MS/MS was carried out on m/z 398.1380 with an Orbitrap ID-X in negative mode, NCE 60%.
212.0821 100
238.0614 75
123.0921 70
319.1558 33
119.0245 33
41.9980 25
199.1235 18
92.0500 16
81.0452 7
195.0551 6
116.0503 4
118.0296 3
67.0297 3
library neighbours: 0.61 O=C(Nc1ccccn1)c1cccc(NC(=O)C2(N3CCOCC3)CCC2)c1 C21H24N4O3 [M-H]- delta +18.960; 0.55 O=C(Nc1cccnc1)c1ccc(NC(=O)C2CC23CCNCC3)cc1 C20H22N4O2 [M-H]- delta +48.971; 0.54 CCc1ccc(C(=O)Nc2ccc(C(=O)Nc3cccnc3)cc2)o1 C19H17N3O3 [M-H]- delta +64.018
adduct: [M+Cl]-
neutral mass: 363.1695
formula: C20H21N5O2
diagnostic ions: 41.9980 = cyanate
smiles: CC(C)(C)c1cc(C(=O)Nc2cccc(C(=O)Nc3ccncc3)c2)n[nH]1
